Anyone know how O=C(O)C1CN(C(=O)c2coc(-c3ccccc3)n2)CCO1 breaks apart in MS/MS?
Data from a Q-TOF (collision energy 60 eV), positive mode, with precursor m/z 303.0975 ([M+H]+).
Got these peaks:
77.039 3
89.039 40
116.050 100
144.045 9
